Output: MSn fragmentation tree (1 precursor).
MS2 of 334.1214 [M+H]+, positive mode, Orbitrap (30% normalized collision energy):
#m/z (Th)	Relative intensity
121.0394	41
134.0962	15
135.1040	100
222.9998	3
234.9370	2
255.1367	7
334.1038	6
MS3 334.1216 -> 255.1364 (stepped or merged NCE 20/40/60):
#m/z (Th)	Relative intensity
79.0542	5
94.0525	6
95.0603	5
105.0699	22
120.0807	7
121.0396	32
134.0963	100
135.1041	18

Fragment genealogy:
C16H20N3O3S+ -(CH3O2S)-> C15H17N3O+
{"formula": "C16H19N3O3S", "smiles": "Cc1ccc(C)c(N(CC(=O)Nc2cccnc2)S(C)(=O)=O)c1", "name": "2-[2,5-dimethyl(methylsulfonyl)anilino]-N-(3-pyridinyl)acetamide"}
